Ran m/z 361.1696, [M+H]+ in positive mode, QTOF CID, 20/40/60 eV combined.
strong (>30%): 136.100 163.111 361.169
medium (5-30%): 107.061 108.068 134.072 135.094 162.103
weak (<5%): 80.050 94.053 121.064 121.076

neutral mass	360.1620
precursor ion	C18H25N4O2S+
formula	C18H24N4O2S
rdbe	9
groups	aniline nitrogen, sulfonamide, benzene ring, pyridine, pyrrolidine
smiles	Cc1ccc(S(=O)(=O)Nc2ccc(N3CCCC3)nc2)cc1N(C)C
